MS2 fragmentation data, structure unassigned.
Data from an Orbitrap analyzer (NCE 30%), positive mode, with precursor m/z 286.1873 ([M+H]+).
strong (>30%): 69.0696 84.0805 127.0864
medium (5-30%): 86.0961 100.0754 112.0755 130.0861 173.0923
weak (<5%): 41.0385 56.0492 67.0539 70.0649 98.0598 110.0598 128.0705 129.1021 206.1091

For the [M+H]+ case the neutral comes to 286.1873 - 1.0073 = 285.1800 Da.
Filtering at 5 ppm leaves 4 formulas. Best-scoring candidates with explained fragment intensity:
C12H23N5O3 -0.2 ppm, 99%
C10H25F2N5S +0.5 ppm, 71%
C7H24ClN9O +2.8 ppm, 8%
C9H24FN5O4 -4.2 ppm, 8%
Anyone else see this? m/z 127.0864 fits C6H11N2O+ from C12H23N5O3 but nothing from C10H25F2N5S.
Assigned: C12H23N5O3; ppm error -0.2; rings + double bonds 4.
Explained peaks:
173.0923 C7H13N2O3+, loss of C5H11N3
130.0861 C6H12NO2+, loss of C6H12N4O
128.0705 C6H10NO2+, loss of C6H14N4O
127.0864 C6H11N2O+, loss of C6H13N3O2
112.0755 C6H10NO+, loss of C6H14N4O2
100.0754 C5H10NO+, loss of C7H14N4O2
86.0961 C5H12N+, loss of C7H12N4O3
84.0805 C5H10N+, loss of C7H14N4O3
69.0696 C5H9+, loss of C7H15N5O3
Record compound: DiZPK [C12H23N5O3] CC1(CCCNC(=O)NCCCCC(N)C(=O)O)N=N1
